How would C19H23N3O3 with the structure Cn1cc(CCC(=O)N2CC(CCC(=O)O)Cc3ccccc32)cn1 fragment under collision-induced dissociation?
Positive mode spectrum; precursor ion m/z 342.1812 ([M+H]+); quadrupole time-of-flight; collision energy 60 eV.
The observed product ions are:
Intense [over 30%]: 95.061 [C5H7N2+] / 144.081 [C10H10N+]. Moderate [5 to 30%]: 106.066 [C7H8N+] / 143.073 [C10H9N+]. Faint [up to 5%]: 130.065 [C9H8N+] / 109.077 [C6H9N2+] / 188.107 [C12H14NO+] / 170.097 [C12H12N+] / 117.070 [C9H9+] / 116.062 [C9H8+].
CCS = 175.5
